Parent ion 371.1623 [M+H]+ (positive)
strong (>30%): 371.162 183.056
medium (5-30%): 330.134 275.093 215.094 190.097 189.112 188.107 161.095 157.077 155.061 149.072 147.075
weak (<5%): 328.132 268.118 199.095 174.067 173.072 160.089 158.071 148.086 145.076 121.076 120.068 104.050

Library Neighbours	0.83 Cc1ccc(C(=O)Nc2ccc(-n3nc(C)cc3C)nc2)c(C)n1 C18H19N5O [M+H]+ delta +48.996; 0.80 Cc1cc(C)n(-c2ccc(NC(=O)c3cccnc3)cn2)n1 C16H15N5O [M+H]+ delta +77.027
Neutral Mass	370.1542
Formula	C21H18N6O
Groups	amide; benzene ring; pyridine; pyrazole; pyrimidine
Smiles	Cc1cc(C)n(-c2ccc(NC(=O)c3cnc(-c4ccccc4)nc3)cn2)n1
Instrument	Bruker timsTOF Pro 2
Collision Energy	40 eV
Ccs	201.8
